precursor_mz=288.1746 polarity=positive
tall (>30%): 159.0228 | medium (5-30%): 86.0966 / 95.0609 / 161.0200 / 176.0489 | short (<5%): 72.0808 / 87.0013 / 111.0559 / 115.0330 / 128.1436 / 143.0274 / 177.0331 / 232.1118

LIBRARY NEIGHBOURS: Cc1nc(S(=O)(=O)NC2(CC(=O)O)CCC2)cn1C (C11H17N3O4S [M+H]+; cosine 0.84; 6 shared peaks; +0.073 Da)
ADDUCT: [M+H]+
FORMULA: C13H25N3O2S
FRAGMENTS: 176.0489 C5H10N3O2S+; 95.0609 C5H7N2+; 86.0966 C5H12N+
SMILES: CCn1cnc(S(=O)(=O)N(CC(C)C)CC(C)C)c1
INSTRUMENT: Bruker timsTOF Pro 2
COLLISION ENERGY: 40 eV
CCS: 170.6
